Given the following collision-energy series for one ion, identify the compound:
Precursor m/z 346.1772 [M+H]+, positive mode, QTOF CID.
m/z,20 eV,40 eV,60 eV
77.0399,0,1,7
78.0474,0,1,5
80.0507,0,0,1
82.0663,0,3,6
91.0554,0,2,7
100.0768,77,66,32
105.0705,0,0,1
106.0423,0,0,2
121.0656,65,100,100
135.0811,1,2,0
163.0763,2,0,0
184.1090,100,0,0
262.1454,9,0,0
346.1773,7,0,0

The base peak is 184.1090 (C8H14N3O2+) when the collision energy is low and 121.0656 (C8H9O+) when it is high.
1. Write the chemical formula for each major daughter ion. 184.1090 C8H14N3O2+; 121.0656 C8H9O+; 100.0768 C5H10NO+
2. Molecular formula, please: C18H23N3O4
3. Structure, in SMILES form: COc1ccc(CCC(=O)N2CCOC(C)C2c2nc(C)no2)cc1
